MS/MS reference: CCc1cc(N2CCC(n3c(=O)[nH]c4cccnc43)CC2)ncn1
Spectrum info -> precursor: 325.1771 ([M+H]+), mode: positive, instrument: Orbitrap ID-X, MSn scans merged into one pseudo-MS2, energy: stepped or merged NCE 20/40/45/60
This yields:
MAJOR [>30%]: 136.087 [C7H10N3+], 190.134 [C11H16N3+], 325.177 [C17H21N6O+]
MODERATE [5-30%]: 53.039 [C4H5+], 54.034 [C3H4N+], 56.049 [C3H6N+], 80.049 [C5H6N+], 93.045 [C5H5N2+], 94.053 [C5H6N2+], 121.063 [C6H7N3+], 162.103 [C9H12N3+], 174.066 [C9H8N3O+], 202.098 [C11H12N3O+]
MINOR [<5%]: 67.042 [C4H5N+], 109.076 [C6H9N2+], 136.051 [C6H6N3O+]
